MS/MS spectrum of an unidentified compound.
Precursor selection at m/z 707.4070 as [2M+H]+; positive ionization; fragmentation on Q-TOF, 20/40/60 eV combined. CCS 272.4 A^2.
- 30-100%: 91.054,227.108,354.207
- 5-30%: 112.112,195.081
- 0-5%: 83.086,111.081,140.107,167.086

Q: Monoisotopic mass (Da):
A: 353.1991
Q: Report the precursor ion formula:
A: C44H55N2O6+
Q: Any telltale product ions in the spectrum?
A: 91.054 = benzyl/tropylium
Q: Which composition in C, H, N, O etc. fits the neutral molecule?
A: C22H27NO3
Q: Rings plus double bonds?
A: 10
Q: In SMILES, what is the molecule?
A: COc1cc(CNC(=O)C2CCCCC2)ccc1OCc1ccccc1
